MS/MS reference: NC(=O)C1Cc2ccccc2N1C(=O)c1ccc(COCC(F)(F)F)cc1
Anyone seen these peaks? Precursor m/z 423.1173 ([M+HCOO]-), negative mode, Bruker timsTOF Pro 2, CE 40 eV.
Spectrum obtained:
- 377.110 <100%> <C19H16F3N2O3->
- 232.059 <67%> <C10H9F3NO2->
- 116.051 <22%>
- 144.046 <13%> <C9H6NO->
- 334.107 <11%> <C18H15F3NO2->
- 162.056 <7%> <C9H8NO2->
- 233.046 <6%>
- 234.092 <5%> <C16H12NO->
CCS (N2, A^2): 189.4
